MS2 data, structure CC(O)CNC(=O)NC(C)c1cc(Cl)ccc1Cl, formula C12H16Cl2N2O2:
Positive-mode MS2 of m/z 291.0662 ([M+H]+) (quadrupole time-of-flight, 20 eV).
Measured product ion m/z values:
strong (>30%): 76.077 [C3H10NO+]
medium (5-30%): 172.993 [C8H7Cl2+] 273.056 [C12H15Cl2N2O+] 291.067 [C12H17Cl2N2O2+]
weak (<5%): 101.071 [C4H9N2O+]
Ion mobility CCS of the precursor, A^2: 163.1
